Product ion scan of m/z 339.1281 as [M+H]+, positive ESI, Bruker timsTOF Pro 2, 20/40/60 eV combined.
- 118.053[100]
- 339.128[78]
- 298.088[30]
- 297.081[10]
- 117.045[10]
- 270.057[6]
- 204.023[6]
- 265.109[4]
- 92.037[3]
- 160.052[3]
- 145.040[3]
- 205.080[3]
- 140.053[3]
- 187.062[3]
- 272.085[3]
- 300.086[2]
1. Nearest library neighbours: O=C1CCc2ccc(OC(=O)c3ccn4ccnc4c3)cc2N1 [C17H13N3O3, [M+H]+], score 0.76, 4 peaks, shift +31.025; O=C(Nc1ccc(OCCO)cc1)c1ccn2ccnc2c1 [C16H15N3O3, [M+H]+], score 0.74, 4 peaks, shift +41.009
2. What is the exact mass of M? 338.1201
3. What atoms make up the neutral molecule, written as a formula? C18H18N4OS
4. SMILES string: c12ccc(C(=O)N(CC=C)c3nc4c(s3)CCCC4)cn1ccn2
